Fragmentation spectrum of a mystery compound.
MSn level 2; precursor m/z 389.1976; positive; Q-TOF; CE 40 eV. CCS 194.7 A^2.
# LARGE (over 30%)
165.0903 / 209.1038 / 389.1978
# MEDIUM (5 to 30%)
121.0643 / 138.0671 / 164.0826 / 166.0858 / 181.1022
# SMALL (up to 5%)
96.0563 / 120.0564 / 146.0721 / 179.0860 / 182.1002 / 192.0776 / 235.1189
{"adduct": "[M+H]+", "neutral_mass": "388.1899", "precursor_ion": "C23H25N4O2+", "fragments": "209.1038 C9H13N4O2+, 181.1022 C14H13+, 164.0826 C8H10N3O+, 138.0671 C6H8N3O+, 120.0564 C6H6N3+", "formula": "C23H24N4O2", "rdbe": "14", "groups": "amide, alcohol, aniline nitrogen, benzene ring, pyrrolidine, pyrimidine", "smiles": "CC(NC(=O)C1CC(O)CN1c1ccncn1)c1ccc(-c2ccccc2)cc1"}
